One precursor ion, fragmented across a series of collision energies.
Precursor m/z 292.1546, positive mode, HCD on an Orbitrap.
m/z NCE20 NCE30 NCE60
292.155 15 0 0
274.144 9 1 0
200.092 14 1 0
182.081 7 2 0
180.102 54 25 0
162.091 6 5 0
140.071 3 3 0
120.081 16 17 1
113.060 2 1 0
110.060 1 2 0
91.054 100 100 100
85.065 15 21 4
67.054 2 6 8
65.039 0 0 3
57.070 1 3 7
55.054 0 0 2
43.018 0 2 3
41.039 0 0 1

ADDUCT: [M+H]+
FRAGMENTS: 200.092 C9H14NO4+; 180.102 C10H14NO2+; 120.081 C8H10N+; 91.054 C7H7+; 85.065 C5H9O+
FORMULA: C16H21NO4
SMILES: O=C(O)CCN(Cc1ccccc1)C(=O)C1CCOCC1
